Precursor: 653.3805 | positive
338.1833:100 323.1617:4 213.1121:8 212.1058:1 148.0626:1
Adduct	[2M+Na]+
Formula	C18H25N3O2
Fragments	338.1833 C18H25N3NaO2+
Smiles	CCc1ccc(C(C)NC(=O)COc2c(C)nn(C)c2C)cc1
Instrument	Bruker timsTOF Pro 2
Collision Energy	stepped 20/40/60 eV
Ccs	264.4
